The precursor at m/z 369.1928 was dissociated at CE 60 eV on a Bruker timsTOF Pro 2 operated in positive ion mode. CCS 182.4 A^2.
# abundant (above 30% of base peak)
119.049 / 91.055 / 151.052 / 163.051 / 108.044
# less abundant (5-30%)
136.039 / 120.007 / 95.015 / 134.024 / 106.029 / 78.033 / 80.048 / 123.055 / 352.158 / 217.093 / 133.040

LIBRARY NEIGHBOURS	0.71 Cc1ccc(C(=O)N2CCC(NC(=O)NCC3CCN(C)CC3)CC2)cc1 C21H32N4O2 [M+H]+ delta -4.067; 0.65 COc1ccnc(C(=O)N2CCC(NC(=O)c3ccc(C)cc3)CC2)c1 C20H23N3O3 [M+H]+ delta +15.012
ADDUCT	[M+H]+
FORMULA	C20H24N4O3
RDBE	11
GROUPS	amide, benzene ring, piperidine
SMILES	Cc1ccc(C(=O)NC2CCN(C(=O)c3cc(C(N)=O)cn3C)CC2)cc1
